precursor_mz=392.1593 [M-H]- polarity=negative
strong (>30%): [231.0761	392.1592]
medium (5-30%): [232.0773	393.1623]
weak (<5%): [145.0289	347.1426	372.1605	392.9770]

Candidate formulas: C20H22F3N3O2 (+0.4 ppm), C22H26ClF2NO (-1.3 ppm), C11H25F2N5O8 (-1.4 ppm), C13H29ClFN3O7 (-3.1 ppm), C12H27ClF3N7S (-6.0 ppm); 97 CHNOPSFCl formulas within 10 ppm
What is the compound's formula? C20H22F3N3O2
Can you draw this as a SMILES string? CCNC(=O)c1ccc(CNC(=O)NC(C)c2ccc(C(F)(F)F)cc2)cc1
Identified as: N-ethyl-4-[({[(1R)-1-[4-(trifluoromethyl)phenyl]ethyl]carbamoyl}amino)methyl]benzamide
Instrument: Bruker timsTOF Pro 2
Which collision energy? 20 eV
CCS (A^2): 188.5
